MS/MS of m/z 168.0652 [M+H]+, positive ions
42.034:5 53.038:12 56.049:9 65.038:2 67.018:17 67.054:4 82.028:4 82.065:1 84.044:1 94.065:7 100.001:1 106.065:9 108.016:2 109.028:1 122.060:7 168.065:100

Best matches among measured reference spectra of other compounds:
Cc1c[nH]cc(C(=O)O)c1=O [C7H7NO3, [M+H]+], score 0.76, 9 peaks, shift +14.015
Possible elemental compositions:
C6H11F2NS (-0.6 ppm), C8H9NO3 (-1.9 ppm)
Molecular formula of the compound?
C8H9NO3
Formula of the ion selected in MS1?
C8H10NO3+
Q: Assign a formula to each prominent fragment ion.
122.060 C7H8NO+; 106.065 C7H8N+; 94.065 C6H8N+
Enter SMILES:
Cc1cc(=O)c(C(=O)O)cn1C
Instrument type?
Orbitrap ID-X, MSn scans merged into one pseudo-MS2
CE:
stepped or merged NCE 20/40/45/60
